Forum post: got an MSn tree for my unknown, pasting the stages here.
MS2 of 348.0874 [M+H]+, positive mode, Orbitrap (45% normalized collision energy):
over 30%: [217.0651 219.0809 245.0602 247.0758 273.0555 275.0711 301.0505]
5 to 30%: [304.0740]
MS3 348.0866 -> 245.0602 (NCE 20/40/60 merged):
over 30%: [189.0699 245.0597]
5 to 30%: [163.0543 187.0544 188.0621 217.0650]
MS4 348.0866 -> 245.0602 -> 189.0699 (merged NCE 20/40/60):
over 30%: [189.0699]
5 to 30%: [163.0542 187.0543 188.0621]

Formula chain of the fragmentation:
C20H14NO5+ -(C3H5NO3)-> C17H9O2+ -(C2O2)-> C15H9+
So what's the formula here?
C20H13NO5
SMILES:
c12ccc3cc4c(c(-c5ccc6c(c5)OCO6)c3c1OCO2)CNC4=O
Proposed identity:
Helioxanthin derivative 5-4-2
